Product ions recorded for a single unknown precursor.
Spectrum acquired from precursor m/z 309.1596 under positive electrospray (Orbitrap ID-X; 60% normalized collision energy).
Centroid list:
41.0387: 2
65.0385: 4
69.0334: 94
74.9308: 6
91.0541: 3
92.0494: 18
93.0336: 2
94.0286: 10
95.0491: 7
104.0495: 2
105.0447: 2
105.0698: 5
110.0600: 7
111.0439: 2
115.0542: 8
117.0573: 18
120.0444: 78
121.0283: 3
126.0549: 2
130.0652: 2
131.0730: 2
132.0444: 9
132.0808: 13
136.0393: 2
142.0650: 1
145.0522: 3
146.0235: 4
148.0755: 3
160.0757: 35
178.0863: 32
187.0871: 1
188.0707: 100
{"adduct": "[M+H]+", "formula": "C19H20N2O2", "smiles": "CCN(C(=O)c1cccc(NC(=O)C2CC2)c1)c1ccccc1"}
